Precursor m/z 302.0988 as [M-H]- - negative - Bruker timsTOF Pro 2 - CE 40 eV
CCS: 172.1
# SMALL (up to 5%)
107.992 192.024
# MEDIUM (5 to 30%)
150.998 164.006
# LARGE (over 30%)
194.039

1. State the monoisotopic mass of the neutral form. 303.1041
2. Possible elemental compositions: C12H18FN3O3S (+2.6 ppm), C10H20F2NO5P (+4.5 ppm), C15H17N3O2S (+6.4 ppm), C14H16F3NO3 (-7.1 ppm); 44 CHNOPSFCl formulas within 10 ppm
3. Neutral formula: C15H17N3O2S
4. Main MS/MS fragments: 194.039 C8H8N3OS-, 192.024 C8H6N3OS-, 164.006 C7H4N2OS-, 150.998 C6H3N2OS-
5. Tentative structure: CN(Cc1nc2ccsc2c(=O)[nH]1)C(=O)CC1C=CCC1
